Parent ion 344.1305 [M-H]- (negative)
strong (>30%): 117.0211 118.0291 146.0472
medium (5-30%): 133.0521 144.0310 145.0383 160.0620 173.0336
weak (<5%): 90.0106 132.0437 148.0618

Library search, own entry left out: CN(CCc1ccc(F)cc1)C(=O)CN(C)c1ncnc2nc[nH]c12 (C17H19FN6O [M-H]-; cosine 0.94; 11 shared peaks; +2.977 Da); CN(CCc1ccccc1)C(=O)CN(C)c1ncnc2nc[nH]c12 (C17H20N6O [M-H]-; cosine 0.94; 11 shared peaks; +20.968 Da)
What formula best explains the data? C15H19N7OS
In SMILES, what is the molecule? CCc1nc(CN(C)C(=O)CN(C)c2ncnc3nc[nH]c23)cs1
Annotated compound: N-[(2-ethyl-1,3-thiazol-4-yl)methyl]-N-methyl-2-[methyl(7H-purin-6-yl)amino]acetamide
Instrument: Bruker timsTOF Pro 2
Energy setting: 60 eV
CCS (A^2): 180.1
